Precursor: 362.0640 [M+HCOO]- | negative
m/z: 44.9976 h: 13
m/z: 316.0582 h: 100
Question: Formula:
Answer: C15H15N3OS2
Question: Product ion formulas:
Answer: 316.0582 C15H14N3OS2-
Question: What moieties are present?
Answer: amide; thiophene; pyrazole
Question: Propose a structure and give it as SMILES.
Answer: c1c(C)csc1C(=O)NCc1cc(-c2cccs2)nn1C
Question: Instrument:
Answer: Orbitrap ID-X
Question: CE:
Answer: 15% (normalized)
